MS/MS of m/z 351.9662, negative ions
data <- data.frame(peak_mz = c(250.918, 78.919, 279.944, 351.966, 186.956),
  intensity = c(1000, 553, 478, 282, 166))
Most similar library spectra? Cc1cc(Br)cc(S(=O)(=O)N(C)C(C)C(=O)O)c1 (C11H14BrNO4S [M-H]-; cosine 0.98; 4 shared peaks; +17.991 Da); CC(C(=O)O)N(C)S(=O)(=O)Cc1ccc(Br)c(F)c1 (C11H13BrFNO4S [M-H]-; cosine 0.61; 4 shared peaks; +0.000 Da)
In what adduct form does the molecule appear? [M-H]-
What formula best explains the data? C11H13BrFNO4S
Name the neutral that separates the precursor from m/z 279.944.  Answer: C3H4O2
Substructure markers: 78.919 = bromide
Translate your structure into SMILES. Cc1cc(F)c(Br)cc1S(=O)(=O)N(C)C(C)C(=O)O
Which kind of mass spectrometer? Bruker timsTOF Pro 2
CE: 20/40/60 eV combined
Collision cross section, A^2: 164.1
